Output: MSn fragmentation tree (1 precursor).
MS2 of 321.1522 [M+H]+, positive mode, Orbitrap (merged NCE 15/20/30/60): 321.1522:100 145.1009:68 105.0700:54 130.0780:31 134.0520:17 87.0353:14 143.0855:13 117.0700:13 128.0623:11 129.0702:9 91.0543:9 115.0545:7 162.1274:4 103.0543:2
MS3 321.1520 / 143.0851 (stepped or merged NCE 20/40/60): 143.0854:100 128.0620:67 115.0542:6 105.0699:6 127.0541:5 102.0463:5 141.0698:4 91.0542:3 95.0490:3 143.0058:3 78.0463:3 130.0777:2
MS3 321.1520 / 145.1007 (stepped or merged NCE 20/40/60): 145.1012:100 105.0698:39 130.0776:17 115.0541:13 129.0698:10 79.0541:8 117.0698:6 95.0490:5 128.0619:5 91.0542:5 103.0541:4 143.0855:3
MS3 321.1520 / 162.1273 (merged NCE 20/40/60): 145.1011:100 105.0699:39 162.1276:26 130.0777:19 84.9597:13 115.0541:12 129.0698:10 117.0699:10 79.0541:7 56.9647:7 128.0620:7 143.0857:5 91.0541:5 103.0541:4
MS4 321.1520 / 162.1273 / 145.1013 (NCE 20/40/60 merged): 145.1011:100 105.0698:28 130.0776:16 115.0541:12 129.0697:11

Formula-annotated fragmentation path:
C16H19F2N4O+, minus C5H8F2N4O gives C11H11+
C16H19F2N4O+, minus C5H6F2N4O gives C11H13+
C16H19F2N4O+, minus C5H3F2N3O gives C11H16N+, minus H3N gives C11H13+
Question: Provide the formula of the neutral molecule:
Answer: C16H18F2N4O
Question: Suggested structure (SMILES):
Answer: Cc1ccccc1CC1CN(C(=O)Nc2cnn(C(F)F)c2)C1
